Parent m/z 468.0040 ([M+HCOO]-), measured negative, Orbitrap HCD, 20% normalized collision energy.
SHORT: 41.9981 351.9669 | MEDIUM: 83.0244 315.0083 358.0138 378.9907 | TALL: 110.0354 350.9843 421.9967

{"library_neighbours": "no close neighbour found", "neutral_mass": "423.0057", "formula": "C17H12Cl3N5O2", "fragments": "421.9967 C17H11Cl3N5O2-; 378.9907 C16H10Cl3N4O-; 350.9843 C17H5Cl2N4O-; 110.0354 C4H4N3O-; 41.9981 CNO-", "neutral_losses": "CH2O2 (formic acid from the adduct) to 421.9967", "rdbe": "13", "class": "Benzenoids > Benzene and substituted derivatives > Benzophenones", "smiles": "NC(=O)c1nnn(Cc2cc(Cl)c(C(=O)c3ccc(Cl)cc3)c(Cl)c2)c1N", "name": "Carboxyamidotriazole"}
